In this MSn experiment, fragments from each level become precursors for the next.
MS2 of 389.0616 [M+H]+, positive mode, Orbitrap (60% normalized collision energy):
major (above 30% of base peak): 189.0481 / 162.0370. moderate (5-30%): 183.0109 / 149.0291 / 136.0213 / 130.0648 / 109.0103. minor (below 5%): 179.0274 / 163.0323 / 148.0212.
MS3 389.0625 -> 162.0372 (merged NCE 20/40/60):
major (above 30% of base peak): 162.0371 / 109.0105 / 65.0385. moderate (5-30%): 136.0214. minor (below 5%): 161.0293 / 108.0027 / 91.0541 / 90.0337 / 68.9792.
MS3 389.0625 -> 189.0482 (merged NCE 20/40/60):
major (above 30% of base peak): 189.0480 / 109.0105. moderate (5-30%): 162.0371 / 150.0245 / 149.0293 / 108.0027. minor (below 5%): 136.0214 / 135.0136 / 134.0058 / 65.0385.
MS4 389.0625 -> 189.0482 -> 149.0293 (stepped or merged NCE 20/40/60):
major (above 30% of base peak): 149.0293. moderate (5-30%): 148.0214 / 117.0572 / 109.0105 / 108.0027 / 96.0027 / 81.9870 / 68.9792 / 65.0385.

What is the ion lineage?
C18H17N2O4S2+ -(C9H9NO4S)-> C9H8NS+
C18H17N2O4S2+ -(C8H8O4S)-> C10H9N2S+ -(C2H2N)-> C8H7NS+
Question: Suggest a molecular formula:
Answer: C18H16N2O4S2
Question: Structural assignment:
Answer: CS(=O)(=O)c1cccc(C(=O)OC2CN(c3nc4ccccc4s3)C2)c1
